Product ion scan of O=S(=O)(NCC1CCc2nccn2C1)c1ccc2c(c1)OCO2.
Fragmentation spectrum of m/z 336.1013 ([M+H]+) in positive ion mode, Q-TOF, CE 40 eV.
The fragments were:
82.053 14, 95.061 14, 96.069 24, 121.029 17, 121.076 48, 122.082 39, 184.991 16, 336.102 100
CCS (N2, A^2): 253.4
